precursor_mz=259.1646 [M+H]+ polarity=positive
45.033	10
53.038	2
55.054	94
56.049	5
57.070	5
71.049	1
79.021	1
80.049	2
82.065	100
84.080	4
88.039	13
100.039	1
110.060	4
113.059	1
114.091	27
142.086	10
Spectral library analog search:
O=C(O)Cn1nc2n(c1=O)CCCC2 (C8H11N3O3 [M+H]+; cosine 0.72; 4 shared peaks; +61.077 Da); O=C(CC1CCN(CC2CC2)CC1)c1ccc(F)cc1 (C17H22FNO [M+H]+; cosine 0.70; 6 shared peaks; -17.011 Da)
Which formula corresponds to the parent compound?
C12H22N2O4
Proposed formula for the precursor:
C12H23N2O4+
What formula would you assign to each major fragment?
114.091 C6H12NO+; 82.065 C5H8N+; 55.054 C4H7+
Substructure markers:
84.080 = tetrahydropyridinium (piperidine type), 57.070 = butyl cation
Enter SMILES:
COC(=O)C1CC(N)CCN1C(=O)OC(C)(C)C
MS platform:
Orbitrap ID-X
Which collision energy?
NCE 60
